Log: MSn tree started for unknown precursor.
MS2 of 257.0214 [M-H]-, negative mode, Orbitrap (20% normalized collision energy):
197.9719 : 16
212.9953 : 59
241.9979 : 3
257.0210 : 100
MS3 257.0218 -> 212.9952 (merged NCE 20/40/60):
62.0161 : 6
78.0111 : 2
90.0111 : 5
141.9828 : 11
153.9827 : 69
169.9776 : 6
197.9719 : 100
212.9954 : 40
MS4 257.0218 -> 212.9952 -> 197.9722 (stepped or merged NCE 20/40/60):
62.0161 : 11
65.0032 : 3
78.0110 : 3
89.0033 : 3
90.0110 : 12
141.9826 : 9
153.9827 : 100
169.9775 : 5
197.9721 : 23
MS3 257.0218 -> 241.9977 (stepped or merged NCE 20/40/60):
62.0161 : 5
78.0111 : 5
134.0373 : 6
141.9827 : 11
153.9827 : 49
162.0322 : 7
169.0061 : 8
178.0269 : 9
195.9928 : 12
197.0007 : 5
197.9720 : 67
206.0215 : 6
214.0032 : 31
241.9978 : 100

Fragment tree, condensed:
C11H10ClO5- -(C2H4O)-> C9H6ClO4- -(CH3)-> C8H3ClO4-
C11H10ClO5- -(CH3)-> C10H7ClO5-
1. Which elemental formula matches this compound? C11H11ClO5
2. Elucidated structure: COc1cc2c(c(O)c1Cl)C(=O)OC(C)C2O
3. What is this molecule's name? 4-hydroxy-6-methoxy-7-chloromellein
